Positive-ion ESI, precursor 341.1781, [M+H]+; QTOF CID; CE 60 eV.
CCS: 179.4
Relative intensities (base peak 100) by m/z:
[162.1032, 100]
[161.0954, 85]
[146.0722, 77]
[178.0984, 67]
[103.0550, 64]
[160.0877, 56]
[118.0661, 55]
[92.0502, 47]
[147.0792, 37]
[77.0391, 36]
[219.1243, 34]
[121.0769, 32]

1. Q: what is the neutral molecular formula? C19H21FN4O
2. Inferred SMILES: Cc1cc(C(=O)N(C)C(C)c2ccccc2F)c2c(C)nn(C)c2n1
